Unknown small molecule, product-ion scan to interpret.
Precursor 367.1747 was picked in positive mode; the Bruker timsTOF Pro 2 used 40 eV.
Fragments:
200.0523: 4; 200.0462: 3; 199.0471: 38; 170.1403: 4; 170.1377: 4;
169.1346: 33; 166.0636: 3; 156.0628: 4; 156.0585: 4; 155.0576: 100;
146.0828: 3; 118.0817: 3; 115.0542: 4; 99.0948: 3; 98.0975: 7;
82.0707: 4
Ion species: [M+Na]+. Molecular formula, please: C18H24N4O3. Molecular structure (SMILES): CCNC(=O)NC1CCC(OC(=O)c2cn3ccc(C)cc3n2)CC1.
